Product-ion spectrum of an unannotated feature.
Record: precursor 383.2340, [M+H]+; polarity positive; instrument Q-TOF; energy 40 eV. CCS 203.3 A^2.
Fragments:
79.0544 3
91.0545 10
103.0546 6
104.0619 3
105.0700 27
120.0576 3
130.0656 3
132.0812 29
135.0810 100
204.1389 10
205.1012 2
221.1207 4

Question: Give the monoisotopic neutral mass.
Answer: 382.2256
Question: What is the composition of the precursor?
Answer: C23H31N2O3+
Question: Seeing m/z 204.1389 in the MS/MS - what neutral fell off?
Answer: C10H13NO2
Question: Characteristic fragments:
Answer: 91.0545 = benzyl/tropylium
Question: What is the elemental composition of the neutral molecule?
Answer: C23H30N2O3
Question: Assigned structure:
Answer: C(OC)c1ccc(CNC(=O)CN2CC(c3ccccc3)OCC2(C)C)cc1
